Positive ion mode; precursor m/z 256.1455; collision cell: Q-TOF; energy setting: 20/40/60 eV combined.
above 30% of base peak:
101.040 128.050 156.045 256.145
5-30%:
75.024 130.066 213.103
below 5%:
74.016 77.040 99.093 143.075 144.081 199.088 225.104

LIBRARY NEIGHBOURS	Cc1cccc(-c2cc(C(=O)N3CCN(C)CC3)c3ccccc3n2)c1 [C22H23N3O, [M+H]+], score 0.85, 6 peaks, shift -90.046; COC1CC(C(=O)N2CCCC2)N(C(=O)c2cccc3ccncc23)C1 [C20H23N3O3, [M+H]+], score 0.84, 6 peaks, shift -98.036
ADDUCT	[M+H]+
NEUTRAL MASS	255.1372
CANDIDATE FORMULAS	C7H19ClFN7 (+3.0 ppm), C15H17N3O (+4.2 ppm), C9H19F2N3O3 (-4.8 ppm), C7H21N5O3S (+6.7 ppm), C10H23FNO3P (-6.8 ppm); 11 CHNOPSFCl formulas within 10 ppm
FORMULA	C15H17N3O
FRAGMENTS	213.103 C13H13N2O+; 156.045 C10H6NO+; 130.066 C9H8N+; 128.050 C9H6N+; 77.040 C6H5+
DIAGNOSTIC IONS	77.040 = phenyl
SMILES	CN1CCN(C(=O)c2ccnc3ccccc23)CC1
